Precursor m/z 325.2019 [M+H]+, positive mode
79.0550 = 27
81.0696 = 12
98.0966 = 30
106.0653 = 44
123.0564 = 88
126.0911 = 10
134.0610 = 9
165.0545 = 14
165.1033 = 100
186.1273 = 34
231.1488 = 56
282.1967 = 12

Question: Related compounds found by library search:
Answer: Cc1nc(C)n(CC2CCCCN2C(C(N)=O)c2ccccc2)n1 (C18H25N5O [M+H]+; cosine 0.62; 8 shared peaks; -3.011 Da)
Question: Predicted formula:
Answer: C19H24N4O
Question: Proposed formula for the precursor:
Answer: C19H25N4O+
Question: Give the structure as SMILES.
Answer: C#CCN(Cc1cccc(C)n1)C(=O)c1c(C)nn(CCC)c1C
Question: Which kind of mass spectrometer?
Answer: Bruker timsTOF Pro 2
Question: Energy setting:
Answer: 20/40/60 eV combined
Question: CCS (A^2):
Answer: 180.7
